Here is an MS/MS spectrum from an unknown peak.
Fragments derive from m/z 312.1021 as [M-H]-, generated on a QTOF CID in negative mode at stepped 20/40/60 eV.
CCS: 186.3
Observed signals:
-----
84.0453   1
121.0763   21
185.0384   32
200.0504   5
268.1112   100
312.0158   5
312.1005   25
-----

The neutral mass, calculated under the [M-H]- assumption, is 312.1021 + 1.0073 = 313.1094 Da.
Accurate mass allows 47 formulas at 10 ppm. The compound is C13H19N3O4S (-0.8 ppm, 6 rings plus double bonds).
With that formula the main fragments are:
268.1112 C12H18N3O2S-, loss of carbon dioxide (CO2)
200.0504 C7H10N3O2S-, loss of C6H8O2
185.0384 C7H9N2O2S-, loss of C6H9NO2
121.0763 C7H9N2-, loss of C6H9NO4S
Observed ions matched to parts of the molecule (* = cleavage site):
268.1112 *C1CN(S(=O)(=O)c2ccc(N(C)C)nc2)CC1C
200.0504 *N(*)S(=O)(=O)c1ccc(N(C)C)nc1
185.0384 *S(=O)(=O)c1ccc(N(C)C)nc1
121.0763 *c1ccc(N(C)C)nc1
What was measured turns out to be CC1CN(S(=O)(=O)c2ccc(N(C)C)nc2)CC1C(=O)O, i.e. C13H19N3O4S.
